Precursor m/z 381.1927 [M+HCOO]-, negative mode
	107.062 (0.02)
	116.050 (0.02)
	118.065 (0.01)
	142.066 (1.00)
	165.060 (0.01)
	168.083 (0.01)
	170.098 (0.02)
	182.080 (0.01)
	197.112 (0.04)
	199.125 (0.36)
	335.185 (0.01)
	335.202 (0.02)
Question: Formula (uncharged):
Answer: C20H24N4O
Question: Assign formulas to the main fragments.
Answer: 199.125 C13H15N2-, 197.112 C13H13N2-, 142.066 C10H8N-
Question: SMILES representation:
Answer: Cc1n[nH]c(C)c1CC(=O)N1CCC(c2c[nH]c3ccccc23)CC1
Question: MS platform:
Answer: Bruker timsTOF Pro 2
Question: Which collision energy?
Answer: 60 eV
Question: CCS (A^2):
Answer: 189.5
